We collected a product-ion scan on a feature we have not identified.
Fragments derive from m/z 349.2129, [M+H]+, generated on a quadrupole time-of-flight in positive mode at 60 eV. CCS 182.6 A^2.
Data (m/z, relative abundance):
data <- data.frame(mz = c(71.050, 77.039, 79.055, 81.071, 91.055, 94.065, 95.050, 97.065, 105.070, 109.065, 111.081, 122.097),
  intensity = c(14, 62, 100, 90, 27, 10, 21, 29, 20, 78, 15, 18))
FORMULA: C19H28N2O4
SMILES: COCC(NC(=O)N1CC2(CCC2)C1C1CCCO1)c1ccc(C)o1
NAME: N-[2-methoxy-1-(5-methylfuran-2-yl)ethyl]-1-(oxolan-2-yl)-2-azaspiro[3.3]heptane-2-carboxamide
